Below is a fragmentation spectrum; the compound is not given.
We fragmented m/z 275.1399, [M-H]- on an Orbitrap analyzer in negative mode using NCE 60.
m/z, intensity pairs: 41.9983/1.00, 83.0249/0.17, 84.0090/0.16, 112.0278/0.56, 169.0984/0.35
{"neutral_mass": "276.1474", "precursor_ion": "C15H19N2O3-", "fragments": "169.0984 C8H13N2O2-; 112.0278 C4H4N2O2-; 41.9983 CNO-", "diagnostic_ions": "41.9983 = cyanate", "formula": "C15H20N2O3", "rdbe": "7", "class": "Organic acids and derivatives > Carboxylic acids and derivatives", "groups": "lactam, phenol, benzene ring, piperazine", "smiles": "CC(C)CC1NC(=O)C(Cc2ccc(O)cc2)NC1=O", "name": "cyclo(L-Tyr-L-Leu)"}
